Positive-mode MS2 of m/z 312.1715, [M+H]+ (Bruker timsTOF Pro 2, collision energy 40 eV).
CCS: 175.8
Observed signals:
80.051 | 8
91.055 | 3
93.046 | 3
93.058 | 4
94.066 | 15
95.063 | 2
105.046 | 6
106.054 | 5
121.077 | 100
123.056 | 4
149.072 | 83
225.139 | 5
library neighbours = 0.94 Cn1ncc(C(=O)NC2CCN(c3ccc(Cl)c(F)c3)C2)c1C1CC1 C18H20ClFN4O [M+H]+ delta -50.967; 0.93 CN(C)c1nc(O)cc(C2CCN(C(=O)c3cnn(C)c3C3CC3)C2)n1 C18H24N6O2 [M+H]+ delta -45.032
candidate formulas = C10H23ClFN7O (+1.8 ppm), C9H23FN7O2P (+2.4 ppm), C18H21N3O2 (+2.7 ppm); 25 CHNOPSFCl formulas within 10 ppm
formula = C18H21N3O2
fragments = 149.072 C8H9N2O+; 121.077 C7H9N2+; 105.046 C6H5N2+
smiles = Cn1ncc(C(=O)N2CCOC(c3ccccc3)C2)c1C1CC1
